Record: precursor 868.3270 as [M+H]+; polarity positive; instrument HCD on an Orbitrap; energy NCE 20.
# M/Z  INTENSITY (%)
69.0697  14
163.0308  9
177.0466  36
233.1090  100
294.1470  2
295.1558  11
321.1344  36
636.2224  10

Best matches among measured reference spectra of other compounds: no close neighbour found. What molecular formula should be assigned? C45H50ClN7O7S. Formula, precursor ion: C45H51ClN7O7S+. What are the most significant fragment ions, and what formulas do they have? 233.1090 C15H18Cl+, 69.0697 C5H9+. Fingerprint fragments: 69.0697 = prenyl cation. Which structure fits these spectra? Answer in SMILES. CC1(C)CCC(CN2CCN(c3ccc(C(=O)NS(=O)(=O)c4ccc(NCC5CCOCC5)c([N+](=O)[O-])c4)c(Oc4cnc5[nH]ccc5c4)c3)CC2)=C(c2ccc(Cl)cc2)C1. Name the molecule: Venetoclax.
